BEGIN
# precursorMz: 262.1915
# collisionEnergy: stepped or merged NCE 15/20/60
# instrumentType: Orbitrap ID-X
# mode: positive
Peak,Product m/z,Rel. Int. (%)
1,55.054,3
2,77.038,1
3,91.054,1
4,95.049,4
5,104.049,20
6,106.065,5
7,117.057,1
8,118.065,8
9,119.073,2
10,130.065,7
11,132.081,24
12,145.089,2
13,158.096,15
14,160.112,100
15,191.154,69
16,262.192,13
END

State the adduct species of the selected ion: [M+H]+
Exact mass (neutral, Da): 261.1841
Proposed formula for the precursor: C15H24N3O+
Which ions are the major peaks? 191.154 C12H19N2+; 160.112 C11H14N+; 158.096 C11H12N+; 132.081 C9H10N+; 130.065 C9H8N+; 118.065 C8H8N+; 106.065 C7H8N+; 104.049 C7H6N+
Any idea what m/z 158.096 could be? C11H12N+
Mass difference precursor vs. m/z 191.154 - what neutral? C3H5NO
From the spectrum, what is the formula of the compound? C15H23N3O
Rings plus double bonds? 6
What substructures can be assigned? aniline nitrogen, urea, benzene ring, piperidine
Structure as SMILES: CCNC(=O)N(C)C1CCCN(c2ccccc2)C1
